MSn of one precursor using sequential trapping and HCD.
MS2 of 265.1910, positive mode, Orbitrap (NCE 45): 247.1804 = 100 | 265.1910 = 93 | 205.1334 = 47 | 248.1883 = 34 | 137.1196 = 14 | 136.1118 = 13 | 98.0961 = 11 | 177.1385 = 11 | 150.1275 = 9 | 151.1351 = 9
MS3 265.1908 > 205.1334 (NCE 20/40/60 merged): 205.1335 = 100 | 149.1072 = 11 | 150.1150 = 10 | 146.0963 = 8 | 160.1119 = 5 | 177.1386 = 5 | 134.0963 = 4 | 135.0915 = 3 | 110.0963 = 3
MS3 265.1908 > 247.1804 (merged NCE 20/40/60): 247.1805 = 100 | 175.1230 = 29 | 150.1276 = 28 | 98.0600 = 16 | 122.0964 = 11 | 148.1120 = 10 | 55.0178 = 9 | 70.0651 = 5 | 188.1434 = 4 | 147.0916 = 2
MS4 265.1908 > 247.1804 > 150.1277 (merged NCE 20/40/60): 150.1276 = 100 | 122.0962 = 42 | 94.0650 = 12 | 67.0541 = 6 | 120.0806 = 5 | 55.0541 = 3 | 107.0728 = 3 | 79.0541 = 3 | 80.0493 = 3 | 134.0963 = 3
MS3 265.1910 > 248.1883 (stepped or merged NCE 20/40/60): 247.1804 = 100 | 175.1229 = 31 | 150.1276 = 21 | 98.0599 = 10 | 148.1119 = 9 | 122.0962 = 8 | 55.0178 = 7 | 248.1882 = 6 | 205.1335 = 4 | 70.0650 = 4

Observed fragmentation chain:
C15H25N2O2+ -(C3H8O)-> C12H17N2O+
C15H25N2O2+ -(H2O)-> C15H23N2O+ -(C5H7NO)-> C10H16N+
C15H25N2O2+ -(HO)-> C15H24N2O+
1. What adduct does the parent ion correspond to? [M+H]+
2. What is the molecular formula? C15H24N2O2
3. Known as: Oxysophoridine
4. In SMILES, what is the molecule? C12CCC[N+]3([O-])CCCC(CN4C(=O)CCCC14)C23
